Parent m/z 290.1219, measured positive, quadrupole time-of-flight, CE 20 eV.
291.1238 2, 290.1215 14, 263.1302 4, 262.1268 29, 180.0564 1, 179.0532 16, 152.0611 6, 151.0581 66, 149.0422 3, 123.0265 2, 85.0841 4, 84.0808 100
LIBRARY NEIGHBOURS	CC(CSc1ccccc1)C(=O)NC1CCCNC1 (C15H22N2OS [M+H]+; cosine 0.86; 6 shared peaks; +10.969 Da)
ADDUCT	[M+H-NH3]+
FORMULA	C16H22N2O2S
FRAGMENTS	262.1268 C15H20NOS+, 151.0581 C9H11S+, 84.0808 C5H10N+
SMILES	CC(CSc1ccccc1)C(=O)N1CCCCC1C(N)=O
